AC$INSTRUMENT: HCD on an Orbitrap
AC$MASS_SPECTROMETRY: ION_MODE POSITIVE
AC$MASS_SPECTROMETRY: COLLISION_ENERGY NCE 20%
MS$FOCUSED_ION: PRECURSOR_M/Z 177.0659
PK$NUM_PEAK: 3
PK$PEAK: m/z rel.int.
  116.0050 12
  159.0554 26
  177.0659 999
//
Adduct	[M+H]+
Candidate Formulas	C9H8N2O2 (+0.3 ppm)
Formula	C9H8N2O2
Smiles	Cc1ccn2cc(C(=O)O)nc2c1
Name	7-methylimidazo[1,2-a]pyridine-2-carboxylic acid
